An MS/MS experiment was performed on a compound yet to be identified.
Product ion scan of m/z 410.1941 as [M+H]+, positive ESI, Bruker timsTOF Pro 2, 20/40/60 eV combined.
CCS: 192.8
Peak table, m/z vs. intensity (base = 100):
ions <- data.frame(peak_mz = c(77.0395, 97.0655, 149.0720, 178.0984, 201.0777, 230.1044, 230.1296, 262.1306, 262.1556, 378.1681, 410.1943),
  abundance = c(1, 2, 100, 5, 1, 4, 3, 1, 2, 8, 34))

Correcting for [M+H]+, the parent compound comes out at 410.1941 - 1.0073 = 409.1868 Da.
Got 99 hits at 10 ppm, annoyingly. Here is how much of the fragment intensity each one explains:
C17H32NO8P +0.7 ppm, 100%
C17H24FN7O4 -1.4 ppm, 100%
C20H23N7O3 +1.4 ppm, 100%
Result: C20H23N7O3 (+1.4 ppm, RDBE 13). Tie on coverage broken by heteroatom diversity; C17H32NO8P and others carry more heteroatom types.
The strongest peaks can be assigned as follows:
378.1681 C19H20N7O2+, loss of methanol (CH4O)
230.1044 C11H12N5O+, loss of C9H12N2O2
178.0984 C9H12N3O+, loss of C11H12N4O2
149.0720 C8H9N2O+, loss of C12H15N5O2
Best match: COC1(c2nc(-c3cnccn3)no2)CCN(C(=O)c2[nH]nc3c2CCCC3)CC1 [C20H23N7O3]
